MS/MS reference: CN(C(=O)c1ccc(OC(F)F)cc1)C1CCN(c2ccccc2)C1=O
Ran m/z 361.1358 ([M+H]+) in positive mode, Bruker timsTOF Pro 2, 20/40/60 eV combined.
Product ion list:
93.0336:5 = C6H5O+
121.0288:51 = C7H5O2+
171.0257:100 = C8H5F2O2+
361.1360:14 = C19H19F2N2O3+
